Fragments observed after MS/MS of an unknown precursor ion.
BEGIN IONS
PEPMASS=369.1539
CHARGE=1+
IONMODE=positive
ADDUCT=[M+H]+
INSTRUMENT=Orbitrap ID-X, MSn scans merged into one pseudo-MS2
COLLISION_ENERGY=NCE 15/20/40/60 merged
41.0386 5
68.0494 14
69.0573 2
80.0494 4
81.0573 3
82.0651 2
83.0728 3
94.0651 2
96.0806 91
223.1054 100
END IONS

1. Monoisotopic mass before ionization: 368.1460
2. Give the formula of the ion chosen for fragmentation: C17H20F3N4O2+
3. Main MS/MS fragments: 223.1054 C9H14F3N2O+, 96.0806 C6H10N+, 80.0494 C5H6N+, 68.0494 C4H6N+, 41.0386 C3H5+
4. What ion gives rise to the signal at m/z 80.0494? C5H6N+
5. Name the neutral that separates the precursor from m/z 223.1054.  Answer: C8H6N2O
6. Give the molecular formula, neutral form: C17H19F3N4O2
7. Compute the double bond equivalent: 9
8. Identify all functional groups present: amide; tertiary amine; benzene ring; piperidine; trifluoromethyl
9. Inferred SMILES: O=C(CN1CCCCC1c1nc(-c2ccccc2)no1)NCC(F)(F)F
